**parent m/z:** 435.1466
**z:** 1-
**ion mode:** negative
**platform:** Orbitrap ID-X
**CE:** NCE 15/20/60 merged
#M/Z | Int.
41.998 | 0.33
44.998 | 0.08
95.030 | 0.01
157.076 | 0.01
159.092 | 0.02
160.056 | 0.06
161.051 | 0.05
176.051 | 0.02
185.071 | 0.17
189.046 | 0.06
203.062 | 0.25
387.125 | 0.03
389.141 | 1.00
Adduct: [M+HCOO]-
Formula: C22H19FN4O2
Smiles: O=C(Cn1cnc(-c2ccc(F)cc2)cc1=O)NCCc1c[nH]c2ccccc12
